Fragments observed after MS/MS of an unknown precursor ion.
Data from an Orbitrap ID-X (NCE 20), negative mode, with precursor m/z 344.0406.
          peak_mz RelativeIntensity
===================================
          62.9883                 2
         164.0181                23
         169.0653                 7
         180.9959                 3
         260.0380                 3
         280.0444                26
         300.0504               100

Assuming [M-H]-, what neutral mass results? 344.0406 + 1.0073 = 345.0479 Da.
Formula: C14H13F2NO5S, -1.1 ppm, RDBE 8 (one of 54 candidates at 5 ppm).
Subformula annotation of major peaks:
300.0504 C13H12F2NO3S-, loss of carbon dioxide (CO2)
280.0444 C13H11FNO3S-, loss of CHFO2
164.0181 C8H6NOS-, loss of C6H6F2O4
Structural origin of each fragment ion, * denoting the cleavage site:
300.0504 *C1CN(S(=O)(=O)c2cc3ccccc3o2)CCC1(F)F
The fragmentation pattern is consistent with O=C(O)C1CN(S(=O)(=O)c2cc3ccccc3o2)CCC1(F)F, formula C14H13F2NO5S.
